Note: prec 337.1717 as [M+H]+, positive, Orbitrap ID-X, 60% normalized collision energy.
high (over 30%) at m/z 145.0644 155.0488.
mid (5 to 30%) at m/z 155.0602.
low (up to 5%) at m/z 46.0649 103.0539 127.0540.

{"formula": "C21H21FN2O", "smiles": "CN(C)C(CNC(=O)c1ccc2ccccc2c1)c1ccc(F)cc1"}
